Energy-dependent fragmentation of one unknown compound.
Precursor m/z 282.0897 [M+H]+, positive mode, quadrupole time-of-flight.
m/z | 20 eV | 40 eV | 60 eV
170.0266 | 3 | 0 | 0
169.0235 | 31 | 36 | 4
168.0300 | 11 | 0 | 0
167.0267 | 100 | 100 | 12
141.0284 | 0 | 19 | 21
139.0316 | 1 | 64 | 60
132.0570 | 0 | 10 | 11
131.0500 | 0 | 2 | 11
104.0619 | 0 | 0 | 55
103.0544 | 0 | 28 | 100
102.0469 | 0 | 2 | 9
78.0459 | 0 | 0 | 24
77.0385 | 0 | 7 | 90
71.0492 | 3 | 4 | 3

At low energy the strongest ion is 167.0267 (C9H8ClO+), but at high energy 103.0544 (C8H7+) outgrows it.
formula: C14H16ClNO3
smiles: O=C(NCc1cc(Cl)cc2c1OCC2)C1CCCO1
